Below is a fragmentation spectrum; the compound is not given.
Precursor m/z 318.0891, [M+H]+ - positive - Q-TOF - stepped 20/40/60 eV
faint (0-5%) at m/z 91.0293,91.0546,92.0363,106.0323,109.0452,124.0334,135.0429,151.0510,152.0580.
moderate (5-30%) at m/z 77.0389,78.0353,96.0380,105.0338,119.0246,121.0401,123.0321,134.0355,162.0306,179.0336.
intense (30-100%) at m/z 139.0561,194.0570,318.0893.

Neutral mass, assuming [M+H]+: 318.0891 - 1.0073 = 317.0818 Da.
The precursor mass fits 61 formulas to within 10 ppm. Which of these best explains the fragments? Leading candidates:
C12H13F2N3O5 -1.6 ppm, 100%
C15H12FN3O4 +2.0 ppm, 99%
C13H9F2N7O -5.8 ppm, 100%
The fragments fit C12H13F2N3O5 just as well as C15H12FN3O4, but the true formula is C15H12FN3O4 (+2.0 ppm, RDBE 11).
Product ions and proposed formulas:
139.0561 C8H8FO+, loss of C7H5N3O3
135.0429 C8H7O2+, loss of C7H6FN3O2
119.0246 C6H3N2O+, loss of C9H10FNO3
109.0452 C7H6F+, loss of C8H7N3O4; fluorobenzyl
105.0338 C7H5O+, loss of C8H8FN3O3
77.0389 C6H5+, loss of C9H8FN3O4; phenyl
Cleaved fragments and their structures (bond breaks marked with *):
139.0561 *Cc1ccc(OC)c(F)c1
135.0429 *OCc1ccc(OC)c(*)c1
109.0452 *Cc1ccc(*)c(F)c1
105.0338 *c1ccc(OC)c(*)c1
Spectrum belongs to (3-fluoro-4-methoxyphenyl)methyl 3-oxo-2H,3H-[1,2,4]triazolo[4,3-a]pyridine-6-carboxylate (C15H12FN3O4); structure given as O(Cc1ccc(OC)c(F)c1)C(=O)c1ccc2n[nH]c(=O)n2c1.
